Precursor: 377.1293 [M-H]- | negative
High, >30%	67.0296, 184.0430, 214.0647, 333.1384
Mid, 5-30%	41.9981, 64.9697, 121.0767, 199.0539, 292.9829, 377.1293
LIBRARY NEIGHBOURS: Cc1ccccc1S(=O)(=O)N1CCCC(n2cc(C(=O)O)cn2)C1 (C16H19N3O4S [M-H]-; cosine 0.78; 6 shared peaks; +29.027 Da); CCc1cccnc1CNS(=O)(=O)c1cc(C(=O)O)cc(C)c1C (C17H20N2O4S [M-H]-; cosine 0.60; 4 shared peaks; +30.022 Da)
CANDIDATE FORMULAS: C17H22N4O4S (+1.1 ppm), C13H27FO9S (+1.6 ppm), C12H17F3N8O3 (-2.6 ppm), C19H24Cl2N4 (-3.2 ppm); 63 CHNOPSFCl formulas within 5 ppm
FORMULA: C17H22N4O4S
FRAGMENTS: 333.1384 C16H21N4O2S-; 214.0647 C8H12N3O2S-; 199.0539 C8H11N2O2S-; 184.0430 C8H10NO2S-; 67.0296 C3H3N2-
SMILES: CN(C)c1cccc(S(=O)(=O)N2CCCC(n3cc(C(=O)O)cn3)C2)c1
INSTRUMENT: Orbitrap ID-X
COLLISION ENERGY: NCE 30
